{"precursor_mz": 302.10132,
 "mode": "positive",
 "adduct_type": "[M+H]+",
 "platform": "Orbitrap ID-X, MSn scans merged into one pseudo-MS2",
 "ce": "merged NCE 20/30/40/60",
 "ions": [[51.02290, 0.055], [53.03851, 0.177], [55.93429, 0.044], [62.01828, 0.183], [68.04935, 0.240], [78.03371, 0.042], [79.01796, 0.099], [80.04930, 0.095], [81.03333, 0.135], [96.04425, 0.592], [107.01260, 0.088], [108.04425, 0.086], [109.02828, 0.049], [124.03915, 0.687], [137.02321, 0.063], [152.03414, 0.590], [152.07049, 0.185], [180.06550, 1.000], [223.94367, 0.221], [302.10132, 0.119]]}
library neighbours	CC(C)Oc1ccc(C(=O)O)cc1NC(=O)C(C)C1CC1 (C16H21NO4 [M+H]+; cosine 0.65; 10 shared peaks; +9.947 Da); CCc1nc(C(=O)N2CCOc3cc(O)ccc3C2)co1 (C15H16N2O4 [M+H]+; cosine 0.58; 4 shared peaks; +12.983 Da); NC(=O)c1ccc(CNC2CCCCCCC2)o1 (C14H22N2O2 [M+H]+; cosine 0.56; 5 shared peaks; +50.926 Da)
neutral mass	301.0950
formula	C16H15NO5
precursor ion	C16H16NO5+
smiles	CCOC(=O)c1ccc(Oc2ccc3c(c2)OCO3)c(N)c1
